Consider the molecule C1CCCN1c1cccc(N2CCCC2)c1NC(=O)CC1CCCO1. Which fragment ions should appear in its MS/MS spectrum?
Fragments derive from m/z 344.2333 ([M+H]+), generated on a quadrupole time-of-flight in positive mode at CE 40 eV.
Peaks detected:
major: 230.1662 [C14H20N3+], 232.1815 [C14H22N3+], 324.2080, 326.2238 [C20H28N3O+]
moderate: 188.1187 [C11H14N3+], 213.1360, 256.1812 [C16H22N3+], 344.2338 [C20H30N3O2+]
